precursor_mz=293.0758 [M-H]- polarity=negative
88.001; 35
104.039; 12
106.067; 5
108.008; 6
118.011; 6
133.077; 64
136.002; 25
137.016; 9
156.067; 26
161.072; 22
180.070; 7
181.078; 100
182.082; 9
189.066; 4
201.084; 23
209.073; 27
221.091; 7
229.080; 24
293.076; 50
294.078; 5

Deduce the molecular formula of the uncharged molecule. C11H13F3N2O4. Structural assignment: CCCCC(NC(=O)c1ncoc1C(F)(F)F)C(=O)O. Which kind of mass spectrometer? Bruker timsTOF Pro 2. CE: 20/40/60 eV combined. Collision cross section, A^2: 165.4.
